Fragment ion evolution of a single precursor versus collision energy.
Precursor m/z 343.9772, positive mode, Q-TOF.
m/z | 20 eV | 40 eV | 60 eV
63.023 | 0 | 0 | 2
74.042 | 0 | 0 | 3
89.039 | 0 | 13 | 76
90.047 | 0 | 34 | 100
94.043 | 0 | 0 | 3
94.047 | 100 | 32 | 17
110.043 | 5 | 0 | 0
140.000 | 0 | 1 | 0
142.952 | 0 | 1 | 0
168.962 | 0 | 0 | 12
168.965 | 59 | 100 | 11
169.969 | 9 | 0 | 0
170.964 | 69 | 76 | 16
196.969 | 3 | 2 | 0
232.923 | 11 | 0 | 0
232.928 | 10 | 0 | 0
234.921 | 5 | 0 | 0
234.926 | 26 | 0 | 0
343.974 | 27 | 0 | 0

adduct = [M+H]+
fragments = 94.047 C3H6F2N+, 89.039 C7H5+
formula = C10H12BrF2NO3S
smiles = S(=O)(=O)(NCC(F)(F)CO)c1cccc(Br)c1C
